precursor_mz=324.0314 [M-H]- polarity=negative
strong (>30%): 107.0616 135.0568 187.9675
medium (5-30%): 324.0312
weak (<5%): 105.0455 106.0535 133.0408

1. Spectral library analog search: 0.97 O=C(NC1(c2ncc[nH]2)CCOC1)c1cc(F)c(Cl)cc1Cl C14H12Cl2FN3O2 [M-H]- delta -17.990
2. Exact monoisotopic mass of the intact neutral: 325.0385
3. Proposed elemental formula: C14H13Cl2N3O2
4. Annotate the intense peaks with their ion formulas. 187.9675 C7H4Cl2NO-; 135.0568 C7H7N2O-; 107.0616 C6H7N2-
5. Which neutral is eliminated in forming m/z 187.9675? C7H8N2O
6. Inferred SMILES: O=C(NC1(c2ncc[nH]2)CCOC1)c1cccc(Cl)c1Cl
7. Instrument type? Bruker timsTOF Pro 2
8. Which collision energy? 20/40/60 eV combined
9. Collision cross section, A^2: 169.7
